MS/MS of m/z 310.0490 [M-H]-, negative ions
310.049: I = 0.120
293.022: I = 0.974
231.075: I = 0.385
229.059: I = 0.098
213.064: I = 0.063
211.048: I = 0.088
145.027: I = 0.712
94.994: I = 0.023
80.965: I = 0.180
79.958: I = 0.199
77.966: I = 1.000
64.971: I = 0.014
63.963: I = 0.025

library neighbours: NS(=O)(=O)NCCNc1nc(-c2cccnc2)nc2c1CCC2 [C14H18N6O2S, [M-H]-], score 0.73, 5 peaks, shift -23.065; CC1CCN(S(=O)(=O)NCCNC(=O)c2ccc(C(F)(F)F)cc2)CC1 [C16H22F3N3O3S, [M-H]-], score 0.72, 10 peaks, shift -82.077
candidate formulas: C10H12F3N3O3S (+3.6 ppm), C7H17Cl2F2N5S (+4.2 ppm), C15H9N3O5 (+6.6 ppm); 67 CHNOPSFCl formulas within 10 ppm
formula: C10H12F3N3O3S
fragments: 293.022 C10H8F3N2O3S-; 231.075 C10H10F3N2O-; 145.027 C7H4F3-; 79.958 O3S-; 77.966 NO2S-
neutral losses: H3N (ammonia) to 293.022
smiles: NS(=O)(=O)NCCNC(=O)c1ccc(C(F)(F)F)cc1
instrument: Bruker timsTOF Pro 2
collision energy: 20/40/60 eV combined
ccs: 163.2
